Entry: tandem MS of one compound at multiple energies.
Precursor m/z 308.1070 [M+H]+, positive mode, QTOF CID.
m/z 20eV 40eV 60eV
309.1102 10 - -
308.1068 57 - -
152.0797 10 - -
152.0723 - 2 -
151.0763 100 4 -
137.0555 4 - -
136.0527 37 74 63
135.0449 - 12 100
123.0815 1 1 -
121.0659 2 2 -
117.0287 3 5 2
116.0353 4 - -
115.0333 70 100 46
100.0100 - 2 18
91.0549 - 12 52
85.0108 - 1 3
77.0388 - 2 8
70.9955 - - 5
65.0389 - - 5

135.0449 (C8H7O2+) becomes the base peak at high energy, while 151.0763 (C9H11O2+) holds that role at low energy.
{"fragments": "151.0763 C9H11O2+, 135.0449 C8H7O2+, 115.0333 C4H7N2S+, 100.0100 C3H4N2S+, 91.0549 C7H7+", "formula": "C14H17N3O3S", "smiles": "CCc1nnsc1C(=O)NCc1cccc(OC)c1OC", "name": "N-[(2,3-dimethoxyphenyl)methyl]-4-ethyl-1,2,3-thiadiazole-5-carboxamide"}
